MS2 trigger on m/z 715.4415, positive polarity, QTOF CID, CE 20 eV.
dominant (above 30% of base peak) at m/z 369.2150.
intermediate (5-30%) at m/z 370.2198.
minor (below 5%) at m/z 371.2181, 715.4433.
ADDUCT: [2M+Na]+
FORMULA: C20H30N2O3
